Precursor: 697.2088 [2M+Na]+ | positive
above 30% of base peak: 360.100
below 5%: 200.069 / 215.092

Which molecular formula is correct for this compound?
C15H19N3O4S
Any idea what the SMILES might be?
CCOC(=O)c1ccccc1N(CC)S(=O)(=O)c1cn(C)cn1
State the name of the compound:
ethyl 2-(N-ethyl-1-methyl-1H-imidazole-4-sulfonamido)benzoate
MS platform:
Bruker timsTOF Pro 2
Collision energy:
40 eV
Collision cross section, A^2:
247.2
